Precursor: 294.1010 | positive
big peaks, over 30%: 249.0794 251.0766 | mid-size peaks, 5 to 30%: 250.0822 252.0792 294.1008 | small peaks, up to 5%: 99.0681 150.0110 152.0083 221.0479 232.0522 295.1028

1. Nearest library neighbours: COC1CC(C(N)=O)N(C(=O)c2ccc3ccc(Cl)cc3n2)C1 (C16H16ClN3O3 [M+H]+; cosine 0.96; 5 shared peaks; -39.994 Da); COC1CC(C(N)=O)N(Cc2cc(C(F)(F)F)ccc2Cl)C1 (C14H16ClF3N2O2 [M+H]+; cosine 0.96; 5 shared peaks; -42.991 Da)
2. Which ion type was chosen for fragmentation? [M+H]+
3. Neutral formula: C14H16ClN3O2
4. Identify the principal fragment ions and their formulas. 249.0794 C13H14ClN2O+, 150.0110 C8H5ClN+, 99.0681 C5H9NO+
5. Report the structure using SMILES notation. CC1OCCN(Cc2ccc(Cl)cc2C#N)C1C(N)=O
6. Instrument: Bruker timsTOF Pro 2
7. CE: 20 eV
8. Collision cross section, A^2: 164.6
